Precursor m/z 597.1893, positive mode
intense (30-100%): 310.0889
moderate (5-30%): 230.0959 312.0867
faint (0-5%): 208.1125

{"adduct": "[2M+Na]+", "formula": "C13H18FNO3S", "instrument": "Bruker timsTOF Pro 2", "collision_energy": "40 eV", "ccs": "231.3"}
